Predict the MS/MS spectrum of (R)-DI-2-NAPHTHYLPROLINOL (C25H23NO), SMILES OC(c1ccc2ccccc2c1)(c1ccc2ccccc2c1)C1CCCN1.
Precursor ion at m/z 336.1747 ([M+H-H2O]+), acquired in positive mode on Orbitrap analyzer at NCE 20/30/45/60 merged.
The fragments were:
130.0647/0.11
141.0694/0.07 [C11H9+]
167.0729/0.04 [C12H9N+]
180.0805/0.70 [C13H10N+]
208.1119/0.52 [C15H14N+]
252.0937/0.03
267.1182/0.03
336.1745/1.00 [C25H22N+]
